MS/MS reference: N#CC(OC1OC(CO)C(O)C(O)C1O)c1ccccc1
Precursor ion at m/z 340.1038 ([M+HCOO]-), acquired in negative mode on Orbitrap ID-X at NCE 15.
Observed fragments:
strong (>30%): 44.9981 [CHO2-] 161.0457 [C6H9O5-]
medium (5-30%): 101.0245 [C4H5O3-] 188.0563 [C7H10NO5-] 294.0973 [C14H16NO6-] 340.1017
weak (<5%): 71.0138 [C3H3O2-] 113.0246 [C5H5O3-] 159.0300 [C6H7O5-]
